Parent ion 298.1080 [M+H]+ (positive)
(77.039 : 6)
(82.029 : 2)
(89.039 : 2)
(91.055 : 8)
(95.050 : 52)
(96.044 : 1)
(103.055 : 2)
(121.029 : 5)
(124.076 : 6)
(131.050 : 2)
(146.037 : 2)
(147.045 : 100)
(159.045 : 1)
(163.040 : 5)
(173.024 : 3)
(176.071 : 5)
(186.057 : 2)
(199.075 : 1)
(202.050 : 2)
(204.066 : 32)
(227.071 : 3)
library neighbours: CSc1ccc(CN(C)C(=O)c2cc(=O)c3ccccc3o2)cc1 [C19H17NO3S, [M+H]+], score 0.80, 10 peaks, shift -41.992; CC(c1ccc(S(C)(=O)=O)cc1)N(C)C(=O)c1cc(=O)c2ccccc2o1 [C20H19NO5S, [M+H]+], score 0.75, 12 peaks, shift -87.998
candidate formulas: C14H16FNO5 (-1.8 ppm), C17H15NO4 (+2.1 ppm), C12H24ClNOS2 (+6.5 ppm), C7H14ClF2N9 (-7.2 ppm), C7H17Cl2N9 (+7.8 ppm); 37 CHNOPSFCl formulas within 10 ppm
formula: C17H15NO4
diagnostic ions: 77.039 = phenyl
smiles: Cc1ccc(CN(C)C(=O)c2cc(=O)c3ccccc3o2)o1
instrument: Bruker timsTOF Pro 2
collision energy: 40 eV
ccs: 165.8
